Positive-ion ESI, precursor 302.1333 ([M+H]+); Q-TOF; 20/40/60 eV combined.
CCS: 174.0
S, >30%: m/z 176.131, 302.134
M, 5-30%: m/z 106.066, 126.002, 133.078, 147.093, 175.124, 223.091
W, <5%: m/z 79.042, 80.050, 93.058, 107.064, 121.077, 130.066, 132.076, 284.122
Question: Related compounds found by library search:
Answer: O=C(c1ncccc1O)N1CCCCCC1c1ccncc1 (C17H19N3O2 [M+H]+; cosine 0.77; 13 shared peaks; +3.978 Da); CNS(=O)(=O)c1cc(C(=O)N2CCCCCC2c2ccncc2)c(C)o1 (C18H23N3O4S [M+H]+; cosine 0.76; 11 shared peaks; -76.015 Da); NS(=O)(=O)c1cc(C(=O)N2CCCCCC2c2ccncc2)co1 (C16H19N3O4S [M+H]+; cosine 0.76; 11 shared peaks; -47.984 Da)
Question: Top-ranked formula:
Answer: C16H19N3OS
Question: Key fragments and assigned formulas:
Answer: 176.131 C11H16N2+, 133.078 C8H9N2+, 126.002 C5H4NOS+
Question: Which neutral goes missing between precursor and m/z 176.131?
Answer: C5H4NOS
Question: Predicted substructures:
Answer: amide; pyridine; thiazole
Question: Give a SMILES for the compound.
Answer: Cc1nc(C(=O)N2CCCCCC2c2ccncc2)cs1
